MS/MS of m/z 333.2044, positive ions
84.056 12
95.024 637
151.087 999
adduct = [M+H]+
neutral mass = 332.1961
candidate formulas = C16H24N6O2 (+3.2 ppm), C24H25F (+9.3 ppm), C17H33O2PS (+9.7 ppm); 27 CHNOPSFCl formulas within 10 ppm
formula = C16H24N6O2
precursor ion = C16H25N6O2+
fragments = 151.087 C8H11N2O+; 95.024 C4H3N2O+
smiles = COC1CC(c2nncn2C)N(C(=O)c2cnn(CC(C)C)c2)C1
instrument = Bruker timsTOF Pro 2
collision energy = 40 eV
ccs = 185.1
